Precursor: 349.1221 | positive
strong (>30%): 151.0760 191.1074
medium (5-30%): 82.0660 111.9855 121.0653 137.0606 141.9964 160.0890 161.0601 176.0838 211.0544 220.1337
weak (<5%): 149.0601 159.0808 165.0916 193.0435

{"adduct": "[M+H]+", "candidate_formulas": "C12H23F2O7P (-0.4 ppm), C17H20N2O4S (+1.3 ppm), C16H23Cl2FN2O (-6.7 ppm); 93 CHNOPSFCl formulas within 10 ppm", "formula": "C17H20N2O4S", "precursor_ion": "C17H21N2O4S+", "rdbe": "9", "groups": "carboxylic acid, methoxy, tertiary amine, benzene ring, pyrrolidine, thiazole", "smiles": "COc1ccc(C2CCCN2Cc2nc(C(=O)O)cs2)c(OC)c1", "instrument": "Bruker timsTOF Pro 2", "collision_energy": "40 eV", "ccs": "178.2"}
